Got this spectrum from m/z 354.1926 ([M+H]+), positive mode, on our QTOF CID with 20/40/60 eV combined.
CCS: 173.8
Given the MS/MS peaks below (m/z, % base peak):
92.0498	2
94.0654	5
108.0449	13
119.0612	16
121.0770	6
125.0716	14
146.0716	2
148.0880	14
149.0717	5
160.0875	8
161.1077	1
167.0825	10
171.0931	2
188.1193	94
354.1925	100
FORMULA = C19H23N5O2
GROUPS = amide; aniline nitrogen; pyridine; pyrrolidine; pyrimidine
SMILES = CC(=O)NCc1cc(OC2CCN(c3ccnc(C4CC4)n3)C2)ccn1
